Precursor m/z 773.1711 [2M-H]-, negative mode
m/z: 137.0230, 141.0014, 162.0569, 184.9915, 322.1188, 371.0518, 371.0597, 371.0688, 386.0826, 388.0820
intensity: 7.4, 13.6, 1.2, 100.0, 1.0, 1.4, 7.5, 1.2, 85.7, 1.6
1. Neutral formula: C18H17N3O5S
2. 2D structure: Cc1c(NS(=O)(=O)c2ccc(C(=O)O)cc2)c(=O)n(-c2ccccc2)n1C
3. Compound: 4-[(1,5-dimethyl-3-oxo-2-phenyl-2,3-dihydro-1H-pyrazol-4-yl)sulfamoyl]benzoic acid
4. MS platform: Bruker timsTOF Pro 2
5. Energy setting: 40 eV
6. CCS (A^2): 252.7
